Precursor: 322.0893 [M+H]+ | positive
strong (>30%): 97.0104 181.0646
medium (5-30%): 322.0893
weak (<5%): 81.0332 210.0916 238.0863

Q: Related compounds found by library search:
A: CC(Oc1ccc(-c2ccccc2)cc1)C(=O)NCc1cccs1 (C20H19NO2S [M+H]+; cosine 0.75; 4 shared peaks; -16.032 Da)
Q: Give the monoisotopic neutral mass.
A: 321.0823
Q: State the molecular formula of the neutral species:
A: C19H15NO2S
Q: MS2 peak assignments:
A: 181.0646 C13H9O+; 97.0104 C5H5S+
Q: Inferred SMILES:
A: O=C(NCc1ccsc1)C1c2ccccc2Oc2ccccc21
Q: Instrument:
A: Orbitrap ID-X
Q: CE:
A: NCE 20
